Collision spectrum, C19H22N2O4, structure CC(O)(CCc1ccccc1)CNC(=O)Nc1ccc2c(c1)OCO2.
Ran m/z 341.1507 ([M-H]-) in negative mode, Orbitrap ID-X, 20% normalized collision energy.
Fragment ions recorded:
204.1024	100
41.9980	56
136.0399	8
